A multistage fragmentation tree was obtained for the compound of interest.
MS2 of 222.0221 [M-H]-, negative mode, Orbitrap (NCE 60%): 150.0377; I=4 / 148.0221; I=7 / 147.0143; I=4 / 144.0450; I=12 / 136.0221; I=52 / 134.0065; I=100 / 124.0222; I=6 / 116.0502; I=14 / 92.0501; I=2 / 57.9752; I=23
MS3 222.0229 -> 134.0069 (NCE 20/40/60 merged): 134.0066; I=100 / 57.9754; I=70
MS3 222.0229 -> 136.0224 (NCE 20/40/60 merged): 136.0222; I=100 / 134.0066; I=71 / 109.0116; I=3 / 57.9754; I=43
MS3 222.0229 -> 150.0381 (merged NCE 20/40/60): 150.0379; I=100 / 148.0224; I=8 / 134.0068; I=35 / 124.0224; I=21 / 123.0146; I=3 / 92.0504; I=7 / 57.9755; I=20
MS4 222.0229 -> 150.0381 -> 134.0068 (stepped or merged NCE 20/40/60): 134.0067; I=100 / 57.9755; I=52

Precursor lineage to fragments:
C10H8NO3S- -(C3H4O3)-> C7H4NS-
C10H8NO3S- -(C3H2O3)-> C7H6NS-
C10H8NO3S- -(C2O3)-> C8H8NS- -(CH4)-> C7H4NS-
- Formula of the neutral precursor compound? C10H9NO3S
- Structure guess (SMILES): O=C(O)CN1C(=O)CSc2ccccc21
